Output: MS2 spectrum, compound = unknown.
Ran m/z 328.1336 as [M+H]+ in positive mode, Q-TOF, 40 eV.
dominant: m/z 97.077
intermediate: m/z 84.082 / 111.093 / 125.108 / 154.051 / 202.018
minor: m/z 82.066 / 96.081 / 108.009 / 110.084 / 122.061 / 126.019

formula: C14H21N3O4S
smiles: CCn1cc(S(=O)(=O)N2CCN(C3CC3)CC2)cc1C(=O)O
name: 4-[(4-cyclopropylpiperazin-1-yl)sulfonyl]-1-ethyl-1H-pyrrole-2-carboxylic acid
